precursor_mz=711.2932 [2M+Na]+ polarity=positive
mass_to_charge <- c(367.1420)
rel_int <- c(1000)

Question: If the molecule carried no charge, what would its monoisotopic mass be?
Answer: 344.1518
Question: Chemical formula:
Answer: C14H24N4O4S
Question: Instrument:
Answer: Bruker timsTOF Pro 2
Question: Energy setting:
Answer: 40 eV
Question: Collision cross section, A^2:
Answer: 258.4
